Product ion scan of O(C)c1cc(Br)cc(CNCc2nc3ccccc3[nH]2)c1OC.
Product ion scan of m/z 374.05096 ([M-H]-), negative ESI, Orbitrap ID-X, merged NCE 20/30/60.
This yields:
78.91811=100 <Br->
130.05260=16 <C8H6N2->
131.06052=63 <C8H7N2->
158.07144=11 <C9H8N3->
199.94685=26
213.92599=7
359.02561=4 <C16H14BrN3O2->
374.04880=36 <C17H17BrN3O2->
